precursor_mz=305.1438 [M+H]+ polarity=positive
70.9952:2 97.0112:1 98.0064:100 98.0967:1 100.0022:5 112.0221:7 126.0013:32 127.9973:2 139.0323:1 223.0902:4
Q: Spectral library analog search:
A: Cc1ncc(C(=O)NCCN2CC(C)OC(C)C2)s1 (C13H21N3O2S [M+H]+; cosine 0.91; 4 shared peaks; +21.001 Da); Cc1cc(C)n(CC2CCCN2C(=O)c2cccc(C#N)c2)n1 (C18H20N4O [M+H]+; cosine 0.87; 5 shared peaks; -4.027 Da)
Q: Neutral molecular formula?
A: C15H20N4OS
Q: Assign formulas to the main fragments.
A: 223.0902 C11H15N2OS+; 126.0013 C5H4NOS+; 98.0064 C4H4NS+
Q: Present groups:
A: amide; piperidine; pyrazole; thiazole
Q: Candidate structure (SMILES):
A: Cc1cnn(CC2CCCCN2C(=O)c2cnc(C)s2)c1
Q: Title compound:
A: 1-(2-methyl-1,3-thiazole-5-carbonyl)-2-[(4-methyl-1H-pyrazol-1-yl)methyl]piperidine
Q: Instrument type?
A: Bruker timsTOF Pro 2
Q: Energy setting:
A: 60 eV
Q: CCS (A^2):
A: 171.7
